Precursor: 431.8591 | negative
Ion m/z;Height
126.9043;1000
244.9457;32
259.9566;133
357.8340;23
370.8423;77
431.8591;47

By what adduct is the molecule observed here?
[M-H]-
Elemental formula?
C9H9I2NO3
Note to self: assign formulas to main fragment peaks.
370.8423 C8H5I2O-, 259.9566 C8H7INO-, 126.9043 I-
Which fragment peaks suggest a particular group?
126.9043 = iodide
Predicted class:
Carboxylic acids and derivatives
npclassifier:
Amino acids and Peptides > Small peptides > Aminoacids
Suggested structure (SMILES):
NC(Cc1cc(I)c(O)c(I)c1)C(=O)O
Known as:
3,5-Diiodo-L-tyrosine
Documented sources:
Homo sapiens
Which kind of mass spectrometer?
Orbitrap ID-X
Which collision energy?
30% (normalized)
